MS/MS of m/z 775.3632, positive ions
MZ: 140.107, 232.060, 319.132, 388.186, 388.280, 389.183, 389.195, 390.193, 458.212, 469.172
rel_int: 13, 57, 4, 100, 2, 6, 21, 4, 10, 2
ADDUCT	[2M+H]+
FORMULA	C21H26FN3OS
FRAGMENTS	140.107 C8H14NO+
RDBE	10
SMILES	CN1CCC(CC(=O)NC2CCCc3nc(-c4ccc(F)cc4)sc32)CC1
INSTRUMENT	Bruker timsTOF Pro 2
COLLISION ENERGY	20/40/60 eV combined
CCS	275.2
